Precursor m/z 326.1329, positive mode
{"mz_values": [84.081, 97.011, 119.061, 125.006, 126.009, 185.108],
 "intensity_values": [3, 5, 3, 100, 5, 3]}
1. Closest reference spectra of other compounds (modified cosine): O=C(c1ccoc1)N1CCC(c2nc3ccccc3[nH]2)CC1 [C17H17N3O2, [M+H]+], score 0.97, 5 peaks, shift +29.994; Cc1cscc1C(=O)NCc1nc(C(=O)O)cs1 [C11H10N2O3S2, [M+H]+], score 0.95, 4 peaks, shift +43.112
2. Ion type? [M+H]+
3. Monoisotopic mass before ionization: 325.1249
4. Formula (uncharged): C18H19N3OS
5. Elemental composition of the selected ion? C18H20N3OS+
6. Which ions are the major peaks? 125.006 C6H5OS+; 97.011 C5H5S+; 84.081 C5H10N+
7. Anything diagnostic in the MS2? 84.081 = tetrahydropyridinium (piperidine type)
8. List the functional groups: amide, benzene ring, piperidine, thiophene, imidazole
9. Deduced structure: Cc1cscc1C(=O)N1CCCCC1c1nc2ccccc2[nH]1
10. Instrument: Bruker timsTOF Pro 2
11. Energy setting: 40 eV
12. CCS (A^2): 177.8
